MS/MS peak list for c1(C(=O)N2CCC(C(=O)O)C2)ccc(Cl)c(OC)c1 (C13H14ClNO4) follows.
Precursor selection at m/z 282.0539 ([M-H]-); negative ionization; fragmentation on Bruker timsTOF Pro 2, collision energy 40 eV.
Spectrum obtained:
less abundant (5 to 30%): [125.9885 [C6H3ClO-], 182.0009 [C8H5ClNO2-], 184.0169 [C8H7ClNO2-], 238.0637 [C12H13ClNO2-]]
abundant (over 30%): [141.0115 [C7H6ClO-]]
Collision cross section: 163.7
